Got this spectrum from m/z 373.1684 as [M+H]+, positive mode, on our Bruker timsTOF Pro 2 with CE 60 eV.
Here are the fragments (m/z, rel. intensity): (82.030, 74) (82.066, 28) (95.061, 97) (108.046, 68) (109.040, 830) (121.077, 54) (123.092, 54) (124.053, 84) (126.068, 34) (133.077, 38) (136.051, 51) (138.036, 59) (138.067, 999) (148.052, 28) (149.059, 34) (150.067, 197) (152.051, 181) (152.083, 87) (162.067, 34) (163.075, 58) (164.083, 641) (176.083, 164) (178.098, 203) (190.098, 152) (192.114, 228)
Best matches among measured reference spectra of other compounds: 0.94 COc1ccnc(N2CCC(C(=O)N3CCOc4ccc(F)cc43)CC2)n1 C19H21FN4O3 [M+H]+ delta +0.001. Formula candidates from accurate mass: C19H21FN4O3 (+3.6 ppm), C17H23F3N4S (+4.2 ppm), C13H30Cl2N6S (-5.0 ppm), C14H28O11 (-5.5 ppm), C17H31Cl2FO3 (-6.2 ppm); 81 CHNOPSFCl formulas within 10 ppm. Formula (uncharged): C19H21FN4O3. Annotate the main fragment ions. 152.051 C8H7FNO+; 138.036 C7H5FNO+; 136.051 C6H6N3O+. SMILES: COc1ccnc(N2CCC(C(=O)N3CCOc4cccc(F)c43)CC2)n1.
